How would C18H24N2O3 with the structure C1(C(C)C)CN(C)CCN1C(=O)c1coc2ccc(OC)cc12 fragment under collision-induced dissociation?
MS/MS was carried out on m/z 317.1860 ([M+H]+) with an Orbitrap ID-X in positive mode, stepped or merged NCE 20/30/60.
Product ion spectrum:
large [> 30 %]: 175.0391
medium [5–30 %]: 119.0493, 141.1387, 147.0442, 160.0157, 317.1860
small [≤ 5 %]: 218.0815
